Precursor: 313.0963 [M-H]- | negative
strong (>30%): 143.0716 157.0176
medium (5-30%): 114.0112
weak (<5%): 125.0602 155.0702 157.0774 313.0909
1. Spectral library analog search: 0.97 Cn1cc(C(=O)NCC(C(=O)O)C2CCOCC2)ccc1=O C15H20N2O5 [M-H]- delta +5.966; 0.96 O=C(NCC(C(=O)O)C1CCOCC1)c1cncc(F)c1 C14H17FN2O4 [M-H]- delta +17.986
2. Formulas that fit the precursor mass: C14H19ClN2O4 (+0.8 ppm), C10H20FN2O6P (-2.3 ppm), C14H22Cl2F2O (+6.4 ppm), C11H23ClN2O4S (-10.0 ppm); 54 CHNOPSFCl formulas within 10 ppm
3. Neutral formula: C14H19ClN2O4
4. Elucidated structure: Cn1cc(Cl)cc1C(=O)NCC(C(=O)O)C1CCOCC1
5. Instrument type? Bruker timsTOF Pro 2
6. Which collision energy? 40 eV
7. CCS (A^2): 176.5
